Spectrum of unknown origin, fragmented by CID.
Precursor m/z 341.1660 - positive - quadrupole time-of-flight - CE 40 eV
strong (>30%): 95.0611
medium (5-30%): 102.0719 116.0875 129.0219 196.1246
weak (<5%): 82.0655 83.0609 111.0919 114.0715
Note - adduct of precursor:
[M+H]+
Which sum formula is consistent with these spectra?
C15H22ClFN6
Anyone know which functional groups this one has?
secondary amine, tertiary amine, pyrrolidine, imidazole, pyrazole, aryl chloride
Structure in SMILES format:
Cn1ccnc1CN1CC(F)CC1CNCc1c(Cl)cnn1C
